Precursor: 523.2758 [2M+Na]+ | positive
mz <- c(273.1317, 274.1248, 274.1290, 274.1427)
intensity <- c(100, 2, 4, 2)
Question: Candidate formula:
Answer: C12H18N4O2
Question: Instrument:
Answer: Bruker timsTOF Pro 2
Question: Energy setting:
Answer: 20/40/60 eV combined
Question: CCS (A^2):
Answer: 221.4
